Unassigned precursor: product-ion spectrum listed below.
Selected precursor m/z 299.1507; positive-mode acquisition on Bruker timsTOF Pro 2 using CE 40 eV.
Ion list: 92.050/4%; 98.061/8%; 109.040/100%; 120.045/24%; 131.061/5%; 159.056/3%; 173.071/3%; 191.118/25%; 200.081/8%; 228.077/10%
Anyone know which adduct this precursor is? [M+H]+
Anyone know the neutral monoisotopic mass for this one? 298.1430
What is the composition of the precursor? C16H19N4O2+
Peak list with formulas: 228.077 C12H10N3O2+; 200.081 C11H10N3O+; 191.118 C11H15N2O+; 120.045 C7H6NO+; 109.040 C5H5N2O+
Formula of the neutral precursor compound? C16H18N4O2
Identify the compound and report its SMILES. Cc1cc(C(=O)Nc2cccc(C(=O)N3CCCC3)c2)[nH]n1
